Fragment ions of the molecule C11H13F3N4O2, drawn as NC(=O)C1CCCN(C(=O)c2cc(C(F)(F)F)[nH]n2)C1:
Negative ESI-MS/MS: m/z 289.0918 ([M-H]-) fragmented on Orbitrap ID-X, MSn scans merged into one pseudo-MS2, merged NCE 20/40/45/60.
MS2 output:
strong (>30%): 112.0005 135.0175 160.0128
medium (5-30%): 41.9984 65.0143 66.9989 87.0051 173.0332 178.0232 200.0439 289.0918
weak (<5%): 68.9957 105.0146 125.0208 132.0255
